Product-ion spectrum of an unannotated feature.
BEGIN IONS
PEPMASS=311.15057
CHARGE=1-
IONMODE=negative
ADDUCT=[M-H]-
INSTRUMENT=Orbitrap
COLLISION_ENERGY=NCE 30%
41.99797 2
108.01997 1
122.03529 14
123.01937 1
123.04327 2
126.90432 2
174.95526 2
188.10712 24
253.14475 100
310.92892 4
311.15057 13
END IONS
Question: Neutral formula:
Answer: C17H20N4O2
Question: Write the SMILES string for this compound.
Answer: CC(C)Cn1ccc2c(OCC(=O)Nc3ccn[nH]3)cccc21
